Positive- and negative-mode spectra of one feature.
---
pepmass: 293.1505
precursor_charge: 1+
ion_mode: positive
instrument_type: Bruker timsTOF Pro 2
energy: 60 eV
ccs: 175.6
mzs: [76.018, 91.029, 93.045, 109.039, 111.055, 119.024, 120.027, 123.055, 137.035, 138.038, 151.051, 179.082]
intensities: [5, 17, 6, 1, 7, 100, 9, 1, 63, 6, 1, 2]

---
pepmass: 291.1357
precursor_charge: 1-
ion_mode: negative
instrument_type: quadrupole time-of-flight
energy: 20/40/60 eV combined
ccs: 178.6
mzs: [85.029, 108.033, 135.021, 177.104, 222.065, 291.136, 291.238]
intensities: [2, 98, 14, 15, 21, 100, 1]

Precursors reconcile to 292.1432 from 293.1505 as [M+H]+, 292.1430 from 291.1357 as [M-H]-.
{"formula": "C15H20N2O4", "fragments": "from the [M-H]- precursor, 222.065 C10H10N2O4-, 177.104 C10H13N2O-, 135.021 C6H3N2O2-, 108.033 C5H4N2O-", "smiles": "O=C(Nc1ccc(OC2CCCC2)nc1)C1(O)CCOC1"}
